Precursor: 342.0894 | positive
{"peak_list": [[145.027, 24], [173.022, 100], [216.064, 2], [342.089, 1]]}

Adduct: [M+H]+
Neutral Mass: 341.0810
Formula: C15H14F3N3OS
Fragments: 173.022 C8H4F3O+; 145.027 C7H4F3+
Groups: amide; benzene ring; piperazine; thiazole; trifluoromethyl
Smiles: O=C(c1cccc(C(F)(F)F)c1)N1CCN(c2nccs2)CC1
Name: 1-(1,3-thiazol-2-yl)-4-[3-(trifluoromethyl)benzoyl]piperazine
Instrument: Bruker timsTOF Pro 2
Collision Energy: 40 eV
